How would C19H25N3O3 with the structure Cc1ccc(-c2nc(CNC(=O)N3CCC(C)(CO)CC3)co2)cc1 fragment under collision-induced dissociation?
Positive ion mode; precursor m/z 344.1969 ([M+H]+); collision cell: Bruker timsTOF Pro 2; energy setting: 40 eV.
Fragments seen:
70.066 (3), 83.086 (9), 84.081 (3), 91.055 (4), 95.086 (12), 96.082 (10), 112.113 (18), 113.097 (4), 114.056 (7), 115.055 (5), 117.071 (100), 119.050 (8), 126.092 (5), 130.124 (33), 144.082 (39), 156.103 (18), 171.092 (3), 172.076 (55), 215.082 (6), 227.139 (5)
CCS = 188.9
